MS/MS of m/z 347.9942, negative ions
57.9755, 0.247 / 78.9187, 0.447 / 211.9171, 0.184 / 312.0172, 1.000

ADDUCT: [M+Cl]-
NEUTRAL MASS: 313.0248
FORMULA: C12H16BrN3S
PRECURSOR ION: C12H16BrClN3S-
FRAGMENTS: 312.0172 C12H15BrN3S-, 78.9187 Br-, 57.9755 CNS-
DIAGNOSTIC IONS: 78.9187 = bromide
NAME: N-(4-bromophenyl)-4-methylpiperazine-1-carbothioamide
SMILES: CN1CCN(C(=S)Nc2ccc(Br)cc2)CC1
INSTRUMENT: Orbitrap ID-X, MSn scans merged into one pseudo-MS2
COLLISION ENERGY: merged NCE 15/20/40/60
